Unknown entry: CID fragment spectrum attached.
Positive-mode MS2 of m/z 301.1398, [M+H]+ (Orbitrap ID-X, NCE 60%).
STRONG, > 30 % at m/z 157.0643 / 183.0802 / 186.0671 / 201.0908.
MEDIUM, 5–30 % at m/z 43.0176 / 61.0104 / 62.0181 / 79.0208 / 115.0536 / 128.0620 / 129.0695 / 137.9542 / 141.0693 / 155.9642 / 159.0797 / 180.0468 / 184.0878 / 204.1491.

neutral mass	300.1335
formula	C14H16N6O2
smiles	CC(O)c1ccc(-c2ccc(CNn3nnnc3N)o2)cc1
